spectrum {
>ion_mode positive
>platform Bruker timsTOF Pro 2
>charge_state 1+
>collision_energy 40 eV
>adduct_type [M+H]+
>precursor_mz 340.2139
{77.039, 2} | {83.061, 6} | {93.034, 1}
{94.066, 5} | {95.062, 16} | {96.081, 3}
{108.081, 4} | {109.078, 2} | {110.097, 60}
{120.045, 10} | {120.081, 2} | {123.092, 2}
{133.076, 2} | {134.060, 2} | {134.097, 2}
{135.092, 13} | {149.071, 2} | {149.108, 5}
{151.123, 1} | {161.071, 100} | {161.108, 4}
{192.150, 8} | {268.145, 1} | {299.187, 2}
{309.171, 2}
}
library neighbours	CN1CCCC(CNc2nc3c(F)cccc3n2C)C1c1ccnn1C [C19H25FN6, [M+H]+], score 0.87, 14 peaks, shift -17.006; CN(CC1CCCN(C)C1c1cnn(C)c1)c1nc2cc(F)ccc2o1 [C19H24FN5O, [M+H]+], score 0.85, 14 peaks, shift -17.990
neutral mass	339.2059
candidate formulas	C16H34FNOS2 (+0.1 ppm), C19H25N5O (+2.1 ppm), C14H25F4N5 (+5.9 ppm), C18H29NO5 (+6.0 ppm), C15H31ClFN3O2 (-6.7 ppm); 21 CHNOPSFCl formulas within 10 ppm
formula	C19H25N5O
fragments	161.071 C9H9N2O+; 135.092 C8H11N2+; 120.045 C7H6NO+; 110.097 C7H12N+; 95.062 C5H7N2+
smiles	N(C)(CC1CCCN(C)C1c1cncn1C)c1nc2ccccc2o1
name	N-methyl-N-{[(2R,3S)-1-methyl-2-(1-methyl-1H-imidazol-5-yl)piperidin-3-yl]methyl}-1,3-benzoxazol-2-amine
